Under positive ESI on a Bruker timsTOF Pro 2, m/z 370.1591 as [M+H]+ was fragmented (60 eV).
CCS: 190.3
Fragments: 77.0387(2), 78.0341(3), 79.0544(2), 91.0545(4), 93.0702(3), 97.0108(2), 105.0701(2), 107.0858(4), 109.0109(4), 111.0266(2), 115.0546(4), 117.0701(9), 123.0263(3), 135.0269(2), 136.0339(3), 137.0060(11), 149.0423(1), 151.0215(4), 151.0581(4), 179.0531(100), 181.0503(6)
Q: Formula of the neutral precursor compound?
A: C20H23N3O2S
Q: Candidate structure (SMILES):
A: CC1CCc2sc(C(=O)N3CCN(C(=O)c4ccccn4)CC3)cc2C1
Q: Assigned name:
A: 1-(5-methyl-4,5,6,7-tetrahydro-1-benzothiophene-2-carbonyl)-4-(pyridine-2-carbonyl)piperazine
